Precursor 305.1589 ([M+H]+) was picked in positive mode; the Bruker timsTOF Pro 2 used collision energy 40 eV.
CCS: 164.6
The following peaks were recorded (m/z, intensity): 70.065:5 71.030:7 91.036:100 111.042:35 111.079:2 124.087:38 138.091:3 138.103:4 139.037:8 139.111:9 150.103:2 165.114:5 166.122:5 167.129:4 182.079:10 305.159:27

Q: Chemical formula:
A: C13H19F3N4O
Q: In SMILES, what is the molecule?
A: CC(C)c1nnc2n1CCN(C(=O)C(C)(C)C(F)(F)F)C2
Q: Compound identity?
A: 3,3,3-trifluoro-2,2-dimethyl-1-[3-(propan-2-yl)-5H,6H,7H,8H-[1,2,4]triazolo[4,3-a]pyrazin-7-yl]propan-1-one
